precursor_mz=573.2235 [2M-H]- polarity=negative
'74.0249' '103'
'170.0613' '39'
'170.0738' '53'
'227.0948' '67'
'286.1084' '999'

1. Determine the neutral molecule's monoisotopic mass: 287.1158
2. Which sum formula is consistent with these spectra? C16H17NO4
3. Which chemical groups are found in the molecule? carboxylic acid, amide, methoxy, benzene ring
4. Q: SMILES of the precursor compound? c1cc(C(C)C(=O)NCC(=O)O)cc2ccc(OC)cc12
5. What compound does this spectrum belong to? 2-[(2S)-2-(6-methoxynaphthalen-2-yl)propanamido]acetic acid
6. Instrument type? Bruker timsTOF Pro 2
7. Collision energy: 20/40/60 eV combined
8. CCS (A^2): 233.5
